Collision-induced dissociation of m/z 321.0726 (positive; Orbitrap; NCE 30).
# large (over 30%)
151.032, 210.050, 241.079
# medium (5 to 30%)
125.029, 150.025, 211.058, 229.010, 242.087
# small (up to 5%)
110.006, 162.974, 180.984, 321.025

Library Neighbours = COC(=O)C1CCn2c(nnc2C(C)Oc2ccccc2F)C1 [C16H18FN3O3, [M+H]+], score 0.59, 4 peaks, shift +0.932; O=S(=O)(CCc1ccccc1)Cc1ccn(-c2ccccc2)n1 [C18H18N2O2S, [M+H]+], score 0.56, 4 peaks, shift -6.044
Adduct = [M+H]+
Candidate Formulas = C15H16N2O2S2 (0.0 ppm), C12H17O8P (-2.4 ppm), C23H9FO (+4.9 ppm); 44 CHNOPSFCl formulas within 5 ppm
Formula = C15H16N2O2S2
Precursor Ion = C15H17N2O2S2+
Fragments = 241.079 C14H13N2S+; 210.050 C14H10S+; 151.032 C7H7N2S+
Smiles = Cc1ccccc1C1CC(c2cccs2)=NN1S(C)(=O)=O
